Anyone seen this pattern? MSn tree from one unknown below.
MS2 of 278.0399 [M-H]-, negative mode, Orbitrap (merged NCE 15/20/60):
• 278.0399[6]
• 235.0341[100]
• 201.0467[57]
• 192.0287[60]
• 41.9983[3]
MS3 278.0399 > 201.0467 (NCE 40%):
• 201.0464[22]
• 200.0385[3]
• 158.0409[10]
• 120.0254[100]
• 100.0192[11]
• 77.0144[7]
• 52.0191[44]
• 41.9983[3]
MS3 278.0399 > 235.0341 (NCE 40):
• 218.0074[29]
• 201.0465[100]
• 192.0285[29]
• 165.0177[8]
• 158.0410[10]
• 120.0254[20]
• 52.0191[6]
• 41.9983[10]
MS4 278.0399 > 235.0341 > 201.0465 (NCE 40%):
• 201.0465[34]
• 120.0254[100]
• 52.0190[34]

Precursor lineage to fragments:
C12H9FN3O2S- -(CHNO)-> C11H8FN2OS- -(H2S)-> C11H6FN2O-
{"formula": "C12H10FN3O2S", "class": "Thiophenes / Thiophene carboxylic acids and derivatives", "smiles": "NC(=O)Nc1sc(-c2ccc(F)cc2)cc1C(N)=O", "name": "TPCA-1"}
